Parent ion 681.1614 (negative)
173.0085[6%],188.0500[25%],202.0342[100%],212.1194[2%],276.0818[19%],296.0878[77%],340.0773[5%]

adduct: [2M-H]-
formula: C14H16FN3O4S
fragments: 340.0773 C14H15FN3O4S-, 296.0878 C13H15FN3O2S-, 202.0342 C8H9FNO2S-, 188.0500 C6H10N3O2S-
rdbe: 8
name: 2-fluoro-5-methyl-3-{methyl[2-(1H-pyrazol-1-yl)ethyl]sulfamoyl}benzoic acid
smiles: Cc1cc(C(=O)O)c(F)c(S(=O)(=O)N(C)CCn2cccn2)c1
instrument: Bruker timsTOF Pro 2
collision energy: 40 eV
ccs: 241.2
